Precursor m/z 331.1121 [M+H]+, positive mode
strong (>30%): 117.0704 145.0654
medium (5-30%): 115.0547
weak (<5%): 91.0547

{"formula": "C17H18N2O3S", "precursor_ion": "C17H19N2O3S+", "smiles": "CS(=O)(=O)Nc1ccccc1NC(=O)c1cccc2c1CCC2", "instrument": "Bruker timsTOF Pro 2", "collision_energy": "40 eV", "ccs": "174.3"}
